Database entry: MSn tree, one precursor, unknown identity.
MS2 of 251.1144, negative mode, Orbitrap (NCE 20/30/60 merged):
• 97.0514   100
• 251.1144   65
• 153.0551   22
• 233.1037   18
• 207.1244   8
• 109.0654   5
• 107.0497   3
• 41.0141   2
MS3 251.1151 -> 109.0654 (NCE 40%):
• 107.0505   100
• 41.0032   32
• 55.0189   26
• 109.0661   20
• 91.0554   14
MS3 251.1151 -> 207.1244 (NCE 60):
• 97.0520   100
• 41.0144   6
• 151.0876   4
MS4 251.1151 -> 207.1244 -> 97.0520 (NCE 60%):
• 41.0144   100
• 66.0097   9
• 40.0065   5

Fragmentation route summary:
C11H15N4O3- -(C4H6N4O2)-> C7H9O-
C11H15N4O3- -(CO2)-> C10H15N4O- -(C7H10O)-> C3H5N4-
Question: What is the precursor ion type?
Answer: [M-H]-
Question: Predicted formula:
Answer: C11H16N4O3
Question: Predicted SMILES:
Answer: Cc1nc(NC(=O)C2CCCC(C(=O)O)C2)n[nH]1
